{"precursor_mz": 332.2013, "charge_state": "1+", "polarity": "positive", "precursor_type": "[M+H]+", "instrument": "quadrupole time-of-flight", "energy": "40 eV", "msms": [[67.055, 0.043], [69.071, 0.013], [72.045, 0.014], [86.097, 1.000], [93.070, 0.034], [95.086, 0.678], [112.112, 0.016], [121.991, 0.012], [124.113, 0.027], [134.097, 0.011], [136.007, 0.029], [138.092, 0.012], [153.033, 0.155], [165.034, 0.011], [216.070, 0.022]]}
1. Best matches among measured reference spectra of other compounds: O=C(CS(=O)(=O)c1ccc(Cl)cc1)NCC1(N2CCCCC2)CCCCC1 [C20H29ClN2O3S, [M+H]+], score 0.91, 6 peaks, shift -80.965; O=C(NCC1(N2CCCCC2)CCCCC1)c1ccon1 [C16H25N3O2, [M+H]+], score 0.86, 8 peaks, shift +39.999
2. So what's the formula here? C15H29N3O3S
3. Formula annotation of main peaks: 95.086 C7H11+; 93.070 C7H9+; 86.097 C5H12N+; 67.055 C5H7+
4. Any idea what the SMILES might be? CNS(=O)(=O)CC(=O)NCC1(N2CCCCC2)CCCCC1
